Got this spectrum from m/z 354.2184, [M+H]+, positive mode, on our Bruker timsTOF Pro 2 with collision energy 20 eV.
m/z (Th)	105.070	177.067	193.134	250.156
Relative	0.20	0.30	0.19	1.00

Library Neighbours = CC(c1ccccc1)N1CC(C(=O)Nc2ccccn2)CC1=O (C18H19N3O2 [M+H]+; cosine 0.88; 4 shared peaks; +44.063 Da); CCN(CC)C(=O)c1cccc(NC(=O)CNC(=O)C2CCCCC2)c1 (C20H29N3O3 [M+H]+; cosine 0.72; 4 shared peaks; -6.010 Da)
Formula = C21H27N3O2
Fragments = 250.156 C13H20N3O2+, 193.134 C11H17N2O+, 177.067 C9H9N2O2+, 105.070 C8H9+
Rdbe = 10
Smiles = C(C)N(CC)C(=O)c1cccc(NC(=O)CNC(C)c2ccccc2)c1
Name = N,N-diethyl-3-{2-[(1-phenylethyl)amino]acetamido}benzamide
